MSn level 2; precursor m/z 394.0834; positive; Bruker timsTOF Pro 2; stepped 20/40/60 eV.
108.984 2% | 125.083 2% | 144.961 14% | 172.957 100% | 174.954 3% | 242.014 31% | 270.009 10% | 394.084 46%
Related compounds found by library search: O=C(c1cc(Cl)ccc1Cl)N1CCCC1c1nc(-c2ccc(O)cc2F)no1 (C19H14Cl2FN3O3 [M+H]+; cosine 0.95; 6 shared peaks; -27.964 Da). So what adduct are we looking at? [M+H]+. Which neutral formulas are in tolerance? C17H17Cl2N5O2 (+0.5 ppm), C16H16F4NO4P (+2.1 ppm), C15H21ClNO7P (+4.3 ppm), C23H14ClF2NO (+7.4 ppm); 177 CHNOPSFCl formulas within 10 ppm. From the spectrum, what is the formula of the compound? C17H17Cl2N5O2. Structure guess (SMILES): O=C(C1CCCN1C(=O)c1ccc(Cl)c(Cl)c1)N1CCn2cnnc2C1.
